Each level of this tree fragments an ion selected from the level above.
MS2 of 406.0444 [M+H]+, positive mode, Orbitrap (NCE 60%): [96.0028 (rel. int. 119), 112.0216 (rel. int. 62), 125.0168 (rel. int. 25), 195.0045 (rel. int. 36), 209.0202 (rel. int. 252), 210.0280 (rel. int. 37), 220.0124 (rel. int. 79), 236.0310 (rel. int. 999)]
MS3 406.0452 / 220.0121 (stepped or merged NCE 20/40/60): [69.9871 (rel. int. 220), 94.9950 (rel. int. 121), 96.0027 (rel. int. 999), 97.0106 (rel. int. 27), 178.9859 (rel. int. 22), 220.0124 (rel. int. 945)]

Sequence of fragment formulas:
C18H17ClN3O2S2+, minus C8H9ClNO2 gives C10H8N2S2+
1. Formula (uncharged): C18H16ClN3O2S2
2. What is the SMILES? Cc1nc(-c2nc3c(s2)CN(C(=O)COc2ccc(Cl)cc2)CC3)cs1
3. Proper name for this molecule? GNF-Pf-2618
